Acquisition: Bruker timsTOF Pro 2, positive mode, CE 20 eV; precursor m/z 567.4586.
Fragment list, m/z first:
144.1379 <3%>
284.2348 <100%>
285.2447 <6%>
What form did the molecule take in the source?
[2M+H]+
What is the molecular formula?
C15H29N3O2
Which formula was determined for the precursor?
C30H59N6O4+
Which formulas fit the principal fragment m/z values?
284.2348 C15H30N3O2+
What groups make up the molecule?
alcohol, primary amine, urea
Common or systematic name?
N-[3-(aminomethyl)cyclopentyl]-4-(2-hydroxyethyl)azepane-1-carboxamide
Q: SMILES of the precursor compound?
NCC1CCC(NC(=O)N2CCCC(CCO)CC2)C1
